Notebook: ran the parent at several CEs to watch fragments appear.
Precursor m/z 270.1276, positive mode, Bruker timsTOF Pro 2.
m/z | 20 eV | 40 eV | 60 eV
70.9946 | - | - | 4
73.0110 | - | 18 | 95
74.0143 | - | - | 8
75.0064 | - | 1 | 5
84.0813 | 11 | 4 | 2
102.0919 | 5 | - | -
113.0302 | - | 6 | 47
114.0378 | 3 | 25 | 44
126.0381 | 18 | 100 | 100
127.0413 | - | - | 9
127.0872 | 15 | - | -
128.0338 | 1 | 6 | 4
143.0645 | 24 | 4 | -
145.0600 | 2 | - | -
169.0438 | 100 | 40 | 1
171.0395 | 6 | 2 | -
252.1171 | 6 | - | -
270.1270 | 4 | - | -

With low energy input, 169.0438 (C7H9N2OS+) is the prominent product ion; with high energy input, 126.0381 (C6H8NS+) is.
1. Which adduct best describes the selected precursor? [M+H]+
2. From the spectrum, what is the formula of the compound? C12H19N3O2S
3. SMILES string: C(=O)(NCCc1ncc(C)s1)NCC(O)C1CC1
